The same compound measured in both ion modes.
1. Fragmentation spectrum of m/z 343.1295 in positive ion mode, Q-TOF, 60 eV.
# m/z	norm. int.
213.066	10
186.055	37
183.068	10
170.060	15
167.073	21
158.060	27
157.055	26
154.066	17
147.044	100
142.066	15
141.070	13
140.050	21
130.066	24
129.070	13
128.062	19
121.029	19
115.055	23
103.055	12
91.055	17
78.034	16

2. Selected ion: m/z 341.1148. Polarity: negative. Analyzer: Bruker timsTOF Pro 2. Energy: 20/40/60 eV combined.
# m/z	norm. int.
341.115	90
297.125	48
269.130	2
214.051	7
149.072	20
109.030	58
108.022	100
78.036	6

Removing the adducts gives 342.1222 from 343.1295 as [M+H]+; 342.1221 from 341.1148 as [M-H]-.
Q: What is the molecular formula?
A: C18H18N2O5
Q: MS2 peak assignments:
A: from the [M-H]- precursor, 297.125 C17H17N2O3-, 214.051 C12H8NO3-, 149.072 C8H9N2O-, 109.030 C6H5O2-, 108.022 C6H4O2-
Q: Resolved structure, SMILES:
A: C(C1COc2ccccc2O1)N(CC)C(=O)c1ccc(C(=O)O)nc1
